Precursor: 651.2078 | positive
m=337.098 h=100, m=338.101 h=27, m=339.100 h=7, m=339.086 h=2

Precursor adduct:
[2M+Na]+
Provide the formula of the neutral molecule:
C17H18N2O2S
Instrument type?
Bruker timsTOF Pro 2
CE:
20 eV
CCS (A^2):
241.8
